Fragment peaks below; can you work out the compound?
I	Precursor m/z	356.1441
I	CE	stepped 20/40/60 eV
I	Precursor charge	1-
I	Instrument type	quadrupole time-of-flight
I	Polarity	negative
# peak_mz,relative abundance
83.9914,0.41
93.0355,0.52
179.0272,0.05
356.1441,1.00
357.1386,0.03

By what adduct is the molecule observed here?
[M-H]-
Neutral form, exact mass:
357.1511
Precursor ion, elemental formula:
C19H22N3O2S-
Peak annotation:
179.0272 C8H7N2OS-; 93.0355 C6H5O-; 83.9914 C3H2NS-
Any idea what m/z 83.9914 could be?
C3H2NS-
Identify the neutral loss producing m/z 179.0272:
C11H15NO
Empirical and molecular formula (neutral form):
C19H23N3O2S
What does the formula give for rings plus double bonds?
10
Which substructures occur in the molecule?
urea, benzene ring, piperidine, thiazole
Propose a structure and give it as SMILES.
N1(C(=O)NC(c2nccs2)C2CC2)CCC(Oc2ccccc2)CC1
